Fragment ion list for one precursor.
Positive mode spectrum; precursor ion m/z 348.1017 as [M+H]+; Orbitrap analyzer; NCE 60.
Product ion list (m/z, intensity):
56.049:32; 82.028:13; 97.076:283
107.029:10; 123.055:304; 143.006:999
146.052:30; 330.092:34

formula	C16H15ClFN5O
smiles	Cc1nn(C)cc1C(=O)Nc1ccn(Cc2c(F)cccc2Cl)n1
